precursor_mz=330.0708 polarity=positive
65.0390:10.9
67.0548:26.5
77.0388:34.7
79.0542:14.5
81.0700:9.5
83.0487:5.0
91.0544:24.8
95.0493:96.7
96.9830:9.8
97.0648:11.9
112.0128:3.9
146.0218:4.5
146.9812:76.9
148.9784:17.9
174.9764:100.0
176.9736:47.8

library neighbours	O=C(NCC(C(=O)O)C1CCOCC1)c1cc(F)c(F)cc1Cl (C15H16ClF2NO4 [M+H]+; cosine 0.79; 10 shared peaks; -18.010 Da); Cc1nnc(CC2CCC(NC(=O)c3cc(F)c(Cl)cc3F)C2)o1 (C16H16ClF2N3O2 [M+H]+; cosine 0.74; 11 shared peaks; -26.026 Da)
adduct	[M+H-H2O]+
formula	C15H16ClF2NO4
diagnostic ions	77.0388 = phenyl
smiles	O=C(NCC(C(=O)O)C1CCOCC1)c1ccc(F)c(Cl)c1F
instrument	Bruker timsTOF Pro 2
collision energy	60 eV
ccs	170.6
